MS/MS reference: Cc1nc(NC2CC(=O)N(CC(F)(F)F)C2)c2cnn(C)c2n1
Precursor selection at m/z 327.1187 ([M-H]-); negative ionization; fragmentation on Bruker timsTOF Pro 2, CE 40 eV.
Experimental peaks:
peak | m/e | Relative intensity | assignment
:--- | :--- | :--- | :---
1 | 106.0286 | 3 | 
2 | 121.0521 | 17 | 
3 | 147.0548 | 5 | 
4 | 162.0790 | 100 | C7H8N5-
5 | 202.1098 | 3 | C10H12N5-
Ion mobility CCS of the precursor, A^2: 175.1
